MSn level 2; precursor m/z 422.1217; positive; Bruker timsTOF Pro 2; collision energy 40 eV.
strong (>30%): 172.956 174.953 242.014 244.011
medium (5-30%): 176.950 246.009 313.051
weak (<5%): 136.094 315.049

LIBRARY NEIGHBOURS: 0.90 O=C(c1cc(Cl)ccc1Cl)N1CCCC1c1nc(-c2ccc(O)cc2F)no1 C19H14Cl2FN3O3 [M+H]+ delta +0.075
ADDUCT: [M+H]+
FORMULA: C18H23Cl2F2N3O2
RDBE: 7
GROUPS: amide; tertiary amine; benzene ring; pyrrolidine; aryl chloride
SMILES: CCN(CCNC(=O)C1CCCN1C(=O)c1cc(Cl)ccc1Cl)CC(F)F
